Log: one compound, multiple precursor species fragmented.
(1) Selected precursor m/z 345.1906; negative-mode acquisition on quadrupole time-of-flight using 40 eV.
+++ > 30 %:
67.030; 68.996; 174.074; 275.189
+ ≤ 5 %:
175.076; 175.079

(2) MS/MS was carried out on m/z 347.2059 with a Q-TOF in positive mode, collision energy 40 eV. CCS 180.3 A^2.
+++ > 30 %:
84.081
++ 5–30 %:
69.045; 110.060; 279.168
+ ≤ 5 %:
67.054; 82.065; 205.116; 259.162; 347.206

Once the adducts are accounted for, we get 346.1979 from 345.1906 as [M-H]-, 346.1986 from 347.2059 as [M+H]+.
What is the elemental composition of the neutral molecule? C16H25F3N4O
Give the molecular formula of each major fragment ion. from the [M-H]- precursor, 275.189 C15H23N4O-, 174.074 C8H10F2NO-, 68.996 CF3-, 67.030 C3H3N2-
Which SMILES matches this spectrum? C1CN(C(=O)NC(CC(C)(C)C)C(F)(F)F)CCC1n1ccnc1
What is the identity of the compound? 4-(1H-imidazol-1-yl)-N-(1,1,1-trifluoro-4,4-dimethylpentan-2-yl)piperidine-1-carboxamide
